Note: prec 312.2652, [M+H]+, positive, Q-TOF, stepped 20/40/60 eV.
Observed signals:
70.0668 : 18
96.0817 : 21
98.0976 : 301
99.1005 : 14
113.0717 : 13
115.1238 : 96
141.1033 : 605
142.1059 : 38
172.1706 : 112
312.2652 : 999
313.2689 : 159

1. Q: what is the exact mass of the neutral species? 311.2573
2. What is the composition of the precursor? C17H34N3O2+
3. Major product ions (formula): 172.1706 C10H22NO+, 141.1033 C7H13N2O+, 115.1238 C6H15N2+, 98.0976 C6H12N+
4. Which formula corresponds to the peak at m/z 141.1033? C7H13N2O+
5. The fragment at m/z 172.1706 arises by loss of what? C7H12N2O
6. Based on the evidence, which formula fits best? C17H33N3O2
7. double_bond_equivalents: 3
8. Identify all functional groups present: tertiary amine; urea; piperidine
9. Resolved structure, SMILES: CN1CCC(NC(=O)NCC2CCCOC2C(C)(C)C)CC1
